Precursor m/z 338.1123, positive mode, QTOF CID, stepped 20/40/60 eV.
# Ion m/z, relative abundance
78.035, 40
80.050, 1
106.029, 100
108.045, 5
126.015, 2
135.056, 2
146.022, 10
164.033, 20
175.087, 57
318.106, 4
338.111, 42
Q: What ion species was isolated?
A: [M+H]+
Q: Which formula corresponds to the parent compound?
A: C16H14F3N3O2
Q: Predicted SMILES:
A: O=C(c1cccnc1)N1CCC(Oc2ccc(C(F)(F)F)cn2)C1
